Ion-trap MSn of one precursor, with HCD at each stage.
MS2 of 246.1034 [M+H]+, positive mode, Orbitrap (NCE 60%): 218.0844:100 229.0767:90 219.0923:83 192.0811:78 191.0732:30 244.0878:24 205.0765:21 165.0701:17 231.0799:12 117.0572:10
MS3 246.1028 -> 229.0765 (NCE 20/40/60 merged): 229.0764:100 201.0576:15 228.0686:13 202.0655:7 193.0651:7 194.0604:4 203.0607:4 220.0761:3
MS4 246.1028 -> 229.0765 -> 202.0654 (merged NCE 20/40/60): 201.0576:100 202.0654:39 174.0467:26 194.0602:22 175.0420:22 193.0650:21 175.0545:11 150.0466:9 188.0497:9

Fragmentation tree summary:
C16H12N3+ -(H3N)-> C16H9N2+ -(CHN)-> C15H8N+
- Anyone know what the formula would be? C16H11N3
- Structural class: Indoles
- Output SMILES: C(C#N)(=Cc1cccnc1)c1c[nH]c2ccccc12
- So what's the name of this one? Paprotrain
